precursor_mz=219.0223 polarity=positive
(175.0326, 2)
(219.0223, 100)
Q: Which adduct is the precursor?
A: [M+H]+
Q: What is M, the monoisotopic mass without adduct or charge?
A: 218.0150
Q: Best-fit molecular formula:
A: C10H6N2O2S
Q: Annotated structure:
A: O=C(O)c1cc2c(nc3ccccn32)s1
Q: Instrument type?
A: Orbitrap ID-X
Q: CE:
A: NCE 20
